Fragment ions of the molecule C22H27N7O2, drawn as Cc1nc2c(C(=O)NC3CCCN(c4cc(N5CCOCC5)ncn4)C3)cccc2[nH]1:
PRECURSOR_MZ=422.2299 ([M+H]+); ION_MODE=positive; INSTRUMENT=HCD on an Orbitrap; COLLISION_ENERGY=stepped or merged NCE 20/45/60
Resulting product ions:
idx,MZ,norm. int.
1,149.071,4
2,158.071,5
3,159.055,13
4,159.067,8
5,177.066,68
6,193.108,28
7,213.032,3
8,219.124,19
9,247.155,100
10,264.182,7
11,422.230,49
